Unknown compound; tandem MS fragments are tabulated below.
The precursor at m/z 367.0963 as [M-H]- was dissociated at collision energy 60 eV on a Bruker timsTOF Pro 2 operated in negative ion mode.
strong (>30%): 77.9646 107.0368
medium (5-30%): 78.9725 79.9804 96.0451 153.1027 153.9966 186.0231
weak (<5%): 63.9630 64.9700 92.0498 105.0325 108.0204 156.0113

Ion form [M-H]-; neutral M computed as 367.0963 + 1.0073 = 368.1036.
Considering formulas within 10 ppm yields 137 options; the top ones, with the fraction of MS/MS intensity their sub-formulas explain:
C11H21ClN6O4S +0.6 ppm, 100%
C10H21N6O5PS +1.1 ppm, 100%
C14H22F2N2O3S2 -1.1 ppm, 100%
C16H20N2O6S -1.7 ppm, 100%
Candidate C16H20N2O6S preferred (-1.7 ppm, RDBE 8); candidates such as C11H21ClN6O4S achieve the same coverage only with more heteroatom kinds.
Fragment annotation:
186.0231 C7H8NO3S-, loss of C9H11NO3
153.9966 C6H4NO2S-, loss of C10H15NO4
153.1027 C8H13N2O-, loss of C8H6O5S
96.0451 C5H6NO-, loss of C11H13NO5S
92.0498 C6H6N-, loss of C10H13NO6S
79.9804 H2NO2S-, loss of C16H17NO4
78.9725 HNO2S-, loss of C16H18NO4
77.9646 NO2S-, loss of C16H19NO4
Suggested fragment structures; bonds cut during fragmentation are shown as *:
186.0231 *NS(=O)(=O)c1ccc(*)cc1OC
153.1027 *NC(CC)c1c(C)noc1C
96.0451 *c1c(C)noc1C
79.9804 *NS(*)(=O)=O
Matched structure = 4-{[1-(3,5-dimethyl-1,2-oxazol-4-yl)propyl]sulfamoyl}-3-methoxybenzoic acid, C16H20N2O6S, CCC(NS(=O)(=O)c1ccc(C(=O)O)cc1OC)c1c(C)noc1C
